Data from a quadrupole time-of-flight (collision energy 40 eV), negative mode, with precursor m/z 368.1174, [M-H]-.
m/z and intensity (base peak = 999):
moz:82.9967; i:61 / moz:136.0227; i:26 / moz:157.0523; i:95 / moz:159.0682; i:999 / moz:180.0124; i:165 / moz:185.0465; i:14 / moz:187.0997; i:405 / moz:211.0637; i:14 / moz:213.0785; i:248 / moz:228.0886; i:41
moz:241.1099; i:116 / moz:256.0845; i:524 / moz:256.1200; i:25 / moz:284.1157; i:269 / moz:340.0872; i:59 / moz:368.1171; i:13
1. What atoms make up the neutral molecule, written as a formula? C18H19N5O2S
2. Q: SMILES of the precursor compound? CC(NC(=O)c1cccs1)C(=O)Nc1ccc2nnc(C3CCC3)n2c1
3. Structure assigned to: N-{3-cyclobutyl-[1,2,4]triazolo[4,3-a]pyridin-6-yl}-2-[(thiophen-2-yl)formamido]propanamide
